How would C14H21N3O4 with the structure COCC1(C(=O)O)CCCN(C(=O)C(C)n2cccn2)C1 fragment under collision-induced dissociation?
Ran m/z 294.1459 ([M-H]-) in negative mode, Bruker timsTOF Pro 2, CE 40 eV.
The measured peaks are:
* 67.0290	100
* 94.0660	41
* 250.1537	24
* 159.0799	24
Ion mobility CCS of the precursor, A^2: 252.6
